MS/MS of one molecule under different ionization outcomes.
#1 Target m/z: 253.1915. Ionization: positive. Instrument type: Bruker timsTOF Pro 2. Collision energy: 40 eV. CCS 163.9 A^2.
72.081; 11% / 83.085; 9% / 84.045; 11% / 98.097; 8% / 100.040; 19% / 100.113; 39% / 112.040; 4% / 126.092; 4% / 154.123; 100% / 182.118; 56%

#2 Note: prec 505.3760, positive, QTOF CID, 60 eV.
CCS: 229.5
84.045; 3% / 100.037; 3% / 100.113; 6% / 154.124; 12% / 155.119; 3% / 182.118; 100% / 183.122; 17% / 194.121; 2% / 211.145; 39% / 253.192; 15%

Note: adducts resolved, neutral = 252.1842 from 253.1915 as [M+H]+, 252.1844 from 505.3760 as [2M+H]+.
formula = C14H24N2O2
fragments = from the [2M+H]+ precursor, 253.192 C14H25N2O2+, 211.145 C11H19N2O2+, 182.118 C10H16NO2+, 154.124 C9H16NO+, 100.113 C6H14N+
smiles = CC(C)N1CC(C(=O)N2CCC(C)(C)C2)CC1=O
